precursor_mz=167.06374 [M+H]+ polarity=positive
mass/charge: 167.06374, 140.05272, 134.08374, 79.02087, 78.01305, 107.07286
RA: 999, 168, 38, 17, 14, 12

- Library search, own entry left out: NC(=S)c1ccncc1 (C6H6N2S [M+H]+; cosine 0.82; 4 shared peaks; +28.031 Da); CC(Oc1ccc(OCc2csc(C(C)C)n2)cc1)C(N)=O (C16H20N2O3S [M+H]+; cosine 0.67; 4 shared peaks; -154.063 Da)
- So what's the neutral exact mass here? 166.0565
- Possible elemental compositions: C8H10N2S (0.0 ppm), C7H12ClFO (+2.4 ppm), C6H12FO2P (+3.4 ppm)
- Based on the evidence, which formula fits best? C8H10N2S
- What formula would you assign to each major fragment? 134.08374 C8H10N2+
- Predicted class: Organoheterocyclic compounds / Pyridines and derivatives
- Top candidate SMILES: CCc1cc(C(=N)S)ccn1
- Give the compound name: ethionamide
- Which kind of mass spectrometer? Orbitrap ID-X
- CE: NCE 20
